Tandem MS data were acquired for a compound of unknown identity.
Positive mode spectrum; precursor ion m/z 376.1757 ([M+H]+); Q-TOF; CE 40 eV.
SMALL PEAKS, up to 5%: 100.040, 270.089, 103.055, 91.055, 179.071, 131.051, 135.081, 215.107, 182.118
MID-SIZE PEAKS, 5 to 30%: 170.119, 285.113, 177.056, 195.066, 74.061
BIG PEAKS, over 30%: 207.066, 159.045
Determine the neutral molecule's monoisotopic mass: 375.1682. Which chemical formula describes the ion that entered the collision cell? C20H26NO6+. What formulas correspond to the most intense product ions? 285.113 C17H17O4+; 207.066 C11H11O4+; 177.056 C10H9O3+; 170.119 C9H16NO2+; 159.045 C10H7O2+. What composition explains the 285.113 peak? C17H17O4+. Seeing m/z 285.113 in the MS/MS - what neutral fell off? C3H9NO2. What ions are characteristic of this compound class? 91.055 = benzyl/tropylium. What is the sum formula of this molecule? C20H25NO6. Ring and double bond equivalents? 9. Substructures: lactone, amide, phenol, alcohol, methoxy, benzene ring. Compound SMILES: OC1CN(C(=O)CCC(C)=CCc2c(O)c3c(c(C)c2OC)COC3=O)C1.
